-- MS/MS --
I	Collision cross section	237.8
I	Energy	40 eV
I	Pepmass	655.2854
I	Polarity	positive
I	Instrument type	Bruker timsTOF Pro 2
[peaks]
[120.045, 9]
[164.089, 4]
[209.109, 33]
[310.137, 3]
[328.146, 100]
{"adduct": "[2M+H]+", "formula": "C18H18FN3O2", "smiles": "O=C(Cc1cccnc1)NC1CCCN(c2ccccc2F)C1=O"}
